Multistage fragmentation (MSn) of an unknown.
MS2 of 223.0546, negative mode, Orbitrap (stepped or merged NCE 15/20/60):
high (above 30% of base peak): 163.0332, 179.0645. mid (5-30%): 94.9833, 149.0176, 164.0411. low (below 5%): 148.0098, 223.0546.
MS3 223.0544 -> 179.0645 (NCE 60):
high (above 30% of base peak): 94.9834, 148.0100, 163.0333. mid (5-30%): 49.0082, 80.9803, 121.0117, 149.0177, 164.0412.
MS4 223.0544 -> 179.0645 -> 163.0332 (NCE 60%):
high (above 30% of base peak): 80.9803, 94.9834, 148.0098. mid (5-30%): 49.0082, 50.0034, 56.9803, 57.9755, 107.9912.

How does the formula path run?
C10H11N2O2S- -(CO2)-> C9H11N2S- -(CH4)-> C8H7N2S-
Question: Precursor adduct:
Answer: [M-H]-
Question: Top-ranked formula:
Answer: C10H12N2O2S
Question: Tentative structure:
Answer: CC(C)c1nn(C)c2sc(C(=O)O)cc12
